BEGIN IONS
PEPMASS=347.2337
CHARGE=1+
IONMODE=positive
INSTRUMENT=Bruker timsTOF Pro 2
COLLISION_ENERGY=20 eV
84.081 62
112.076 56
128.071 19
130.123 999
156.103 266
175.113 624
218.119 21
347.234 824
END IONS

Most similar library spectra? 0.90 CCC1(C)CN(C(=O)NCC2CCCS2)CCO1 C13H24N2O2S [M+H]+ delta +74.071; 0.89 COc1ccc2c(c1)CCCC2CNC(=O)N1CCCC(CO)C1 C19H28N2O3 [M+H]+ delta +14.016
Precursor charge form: [M+H]+
Candidate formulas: C17H31FN2O4 (-1.0 ppm), C20H30N2O3 (+2.3 ppm), C20H30F4 (-5.6 ppm); 19 CHNOPSFCl formulas within 10 ppm
From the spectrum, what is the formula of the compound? C20H30N2O3
Major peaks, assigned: 175.113 C12H15O+, 156.103 C8H14NO2+, 130.123 C7H16NO+, 112.076 C6H10NO+, 84.081 C5H10N+
What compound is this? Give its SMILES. C1(CNC(=O)N2CCC(COCC)C2)CCCc2cc(OC)ccc21
Name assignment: 3-(ethoxymethyl)-N-[(6-methoxy-1,2,3,4-tetrahydronaphthalen-1-yl)methyl]pyrrolidine-1-carboxamide
